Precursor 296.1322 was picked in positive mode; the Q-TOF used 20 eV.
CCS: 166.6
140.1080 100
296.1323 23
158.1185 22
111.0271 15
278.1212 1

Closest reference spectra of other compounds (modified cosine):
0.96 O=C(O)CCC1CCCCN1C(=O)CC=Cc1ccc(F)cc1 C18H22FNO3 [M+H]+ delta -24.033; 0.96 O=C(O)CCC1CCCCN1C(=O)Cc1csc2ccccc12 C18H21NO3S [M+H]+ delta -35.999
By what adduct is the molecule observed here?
[M+H]+
Which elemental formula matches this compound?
C15H21NO3S
What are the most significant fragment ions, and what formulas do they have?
158.1185 C8H16NO2+, 140.1080 C8H14NO+, 111.0271 C6H7S+
Rings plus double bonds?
6
Which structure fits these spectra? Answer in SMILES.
Cc1ccc(CC(=O)N2CCCCC2CCC(=O)O)s1
Identify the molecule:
3-{1-[2-(5-methylthiophen-2-yl)acetyl]piperidin-2-yl}propanoic acid
